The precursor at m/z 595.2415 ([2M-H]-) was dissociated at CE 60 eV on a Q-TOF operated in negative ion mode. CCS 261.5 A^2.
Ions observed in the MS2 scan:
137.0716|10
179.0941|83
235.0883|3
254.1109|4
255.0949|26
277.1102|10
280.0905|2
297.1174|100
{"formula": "C13H16F2N4O2", "rdbe": "7", "groups": "amide, pyrrolidine, pyrimidine", "smiles": "Nc1nc(O)cc(C2CCN(C(=O)C3CC(F)(F)C3)C2)n1", "name": "2-amino-6-[1-(3,3-difluorocyclobutanecarbonyl)pyrrolidin-3-yl]pyrimidin-4-ol"}
